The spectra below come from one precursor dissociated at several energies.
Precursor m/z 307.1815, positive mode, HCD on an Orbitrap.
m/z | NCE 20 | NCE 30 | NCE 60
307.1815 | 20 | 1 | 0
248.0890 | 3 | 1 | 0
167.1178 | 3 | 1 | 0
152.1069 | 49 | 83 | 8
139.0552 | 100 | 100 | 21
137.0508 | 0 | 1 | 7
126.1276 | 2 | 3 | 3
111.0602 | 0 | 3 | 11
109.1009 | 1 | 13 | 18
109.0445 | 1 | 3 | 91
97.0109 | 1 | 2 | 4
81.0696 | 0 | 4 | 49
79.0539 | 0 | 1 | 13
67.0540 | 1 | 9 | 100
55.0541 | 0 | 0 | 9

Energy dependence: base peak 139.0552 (C8H8FO+) at low CE -> 67.0540 (C5H7+) at high CE.
Which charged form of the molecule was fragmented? [M+H]+
What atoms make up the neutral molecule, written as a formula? C17H23FN2O2
Compound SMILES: C(NC(=O)N1CCC2(CCC2)CC1)c1cc(F)ccc1OC
Can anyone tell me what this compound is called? N-[(5-fluoro-2-methoxyphenyl)methyl]-7-azaspiro[3.5]nonane-7-carboxamide
